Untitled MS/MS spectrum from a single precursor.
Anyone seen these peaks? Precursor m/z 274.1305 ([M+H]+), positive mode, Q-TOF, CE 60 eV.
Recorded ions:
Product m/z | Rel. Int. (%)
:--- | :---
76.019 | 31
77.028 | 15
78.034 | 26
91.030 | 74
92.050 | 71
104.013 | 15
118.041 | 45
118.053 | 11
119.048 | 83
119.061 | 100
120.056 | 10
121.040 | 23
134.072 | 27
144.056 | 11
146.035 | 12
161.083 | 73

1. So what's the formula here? C13H15N5O2
2. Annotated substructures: amide; alcohol; pyridine
3. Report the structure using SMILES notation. CC1(O)CC(NC(=O)c2ccnc(-n3cncn3)c2)C1
4. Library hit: N-[(1r,3s)-3-hydroxy-3-methylcyclobutyl]-2-(1H-1,2,4-triazol-1-yl)pyridine-4-carboxamide
